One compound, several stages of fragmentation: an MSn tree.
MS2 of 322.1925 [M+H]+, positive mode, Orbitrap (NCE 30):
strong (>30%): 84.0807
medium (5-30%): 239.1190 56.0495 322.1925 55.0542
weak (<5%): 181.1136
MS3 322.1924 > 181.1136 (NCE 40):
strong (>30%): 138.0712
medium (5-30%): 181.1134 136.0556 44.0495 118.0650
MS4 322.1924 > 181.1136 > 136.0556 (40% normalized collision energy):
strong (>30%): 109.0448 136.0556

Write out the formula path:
C17H25FN3O2+ -(C7H11NO2)-> C10H14FN2+ -(C2H7N)-> C8H7FN+
1. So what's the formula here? C17H24FN3O2
2. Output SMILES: O=C(COC1CCNCC1)N1CCN(c2ccc(F)cc2)CC1
